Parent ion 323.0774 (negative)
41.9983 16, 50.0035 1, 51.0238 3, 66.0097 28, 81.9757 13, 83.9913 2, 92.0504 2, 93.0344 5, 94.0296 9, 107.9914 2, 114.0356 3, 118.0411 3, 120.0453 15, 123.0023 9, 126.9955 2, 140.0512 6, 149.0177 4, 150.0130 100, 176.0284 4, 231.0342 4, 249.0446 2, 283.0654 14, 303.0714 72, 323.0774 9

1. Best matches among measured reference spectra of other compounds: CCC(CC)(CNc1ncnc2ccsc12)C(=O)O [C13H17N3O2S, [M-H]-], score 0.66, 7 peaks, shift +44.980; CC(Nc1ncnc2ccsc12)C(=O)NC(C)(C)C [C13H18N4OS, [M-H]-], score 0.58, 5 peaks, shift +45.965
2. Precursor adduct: [M-H]-
3. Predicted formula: C14H14F2N4OS
4. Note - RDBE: 9
5. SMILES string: O=C(NC1CN(c2ncnc3ccsc23)C1)C1CC(F)(F)C1
6. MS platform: Orbitrap ID-X, MSn scans merged into one pseudo-MS2
7. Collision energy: NCE 20/30/40/60 merged
